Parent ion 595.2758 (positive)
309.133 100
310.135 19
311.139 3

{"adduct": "[2M+Na]+", "neutral_mass": "286.1430", "formula": "C15H18N4O2", "precursor_ion": "C30H36N8NaO4+", "fragments": "309.133 C15H18N4NaO2+", "rdbe": "9", "instrument": "Bruker timsTOF Pro 2", "collision_energy": "20 eV", "ccs": "237.1"}
